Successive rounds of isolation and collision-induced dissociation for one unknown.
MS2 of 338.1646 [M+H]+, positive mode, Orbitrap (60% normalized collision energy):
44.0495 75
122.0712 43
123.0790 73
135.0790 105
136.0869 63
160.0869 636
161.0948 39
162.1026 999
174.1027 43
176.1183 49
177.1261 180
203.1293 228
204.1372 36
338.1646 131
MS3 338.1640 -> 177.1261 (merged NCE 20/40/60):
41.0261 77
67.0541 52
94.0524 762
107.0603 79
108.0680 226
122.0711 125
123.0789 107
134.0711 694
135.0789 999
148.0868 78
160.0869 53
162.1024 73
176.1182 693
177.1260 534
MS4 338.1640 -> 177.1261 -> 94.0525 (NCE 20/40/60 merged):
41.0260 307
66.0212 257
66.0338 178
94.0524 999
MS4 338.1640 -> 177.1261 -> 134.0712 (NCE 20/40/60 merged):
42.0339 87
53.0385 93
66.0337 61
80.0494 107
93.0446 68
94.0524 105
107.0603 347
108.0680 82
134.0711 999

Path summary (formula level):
C15H24N5O2S+ -(C5H9N2O2S)-> C10H15N3+ -(C5H9N)-> C5H6N2+
C15H24N5O2S+ -(C5H9N2O2S)-> C10H15N3+ -(C3H7)-> C7H8N3+
1. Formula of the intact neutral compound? C15H23N5O2S
2. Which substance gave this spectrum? 4-methyl-6-[5-(pyrrolidine-1-sulfonyl)-octahydropyrrolo[3,4-c]pyrrol-2-yl]pyrimidine
3. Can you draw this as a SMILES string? Cc1cc(N2CC3CN(S(=O)(=O)N4CCCC4)CC3C2)ncn1
